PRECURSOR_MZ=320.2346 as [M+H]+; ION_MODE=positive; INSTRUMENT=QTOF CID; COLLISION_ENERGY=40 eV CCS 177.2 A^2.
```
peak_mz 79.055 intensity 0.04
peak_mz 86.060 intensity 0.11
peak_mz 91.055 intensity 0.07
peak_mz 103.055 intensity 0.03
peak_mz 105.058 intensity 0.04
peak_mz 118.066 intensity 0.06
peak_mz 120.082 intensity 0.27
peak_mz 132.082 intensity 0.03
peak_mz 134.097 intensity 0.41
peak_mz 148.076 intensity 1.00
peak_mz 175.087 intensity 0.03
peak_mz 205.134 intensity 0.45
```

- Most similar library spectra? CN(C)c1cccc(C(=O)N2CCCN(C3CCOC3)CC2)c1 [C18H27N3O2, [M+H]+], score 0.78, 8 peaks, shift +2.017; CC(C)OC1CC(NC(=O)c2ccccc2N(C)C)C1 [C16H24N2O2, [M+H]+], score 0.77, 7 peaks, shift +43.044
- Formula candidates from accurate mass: C18H29N3O2 (+4.2 ppm), C13H27F2N7 (-7.1 ppm), C11H26FN9O (+9.0 ppm); 10 CHNOPSFCl formulas within 10 ppm
- Formula: C18H29N3O2
- Precursor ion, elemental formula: C18H30N3O2+
- Which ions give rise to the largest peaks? 205.134 C12H17N2O+, 148.076 C9H10NO+, 134.097 C9H12N+, 120.082 C8H10N+, 86.060 C4H8NO+
- Predicted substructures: amide, tertiary amine, aniline nitrogen, benzene ring, morpholine
- Structure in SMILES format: CC1CN(CCN(C)C(=O)c2ccccc2N(C)C)CC(C)O1
